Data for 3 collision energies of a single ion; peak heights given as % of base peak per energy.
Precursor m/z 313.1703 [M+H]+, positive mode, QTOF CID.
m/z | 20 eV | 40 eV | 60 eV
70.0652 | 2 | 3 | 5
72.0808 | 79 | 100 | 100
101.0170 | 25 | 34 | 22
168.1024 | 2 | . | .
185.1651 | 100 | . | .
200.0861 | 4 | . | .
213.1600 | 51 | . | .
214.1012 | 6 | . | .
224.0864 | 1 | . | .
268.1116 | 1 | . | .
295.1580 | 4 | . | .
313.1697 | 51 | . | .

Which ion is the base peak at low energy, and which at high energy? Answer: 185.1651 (C10H21N2O+) and 72.0808 (C4H10N+), respectively.
Neutral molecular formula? C14H24N4O2S
Proposed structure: CC(C)CC(NC(=O)C(C)N(C)C)C(=O)Nc1nccs1
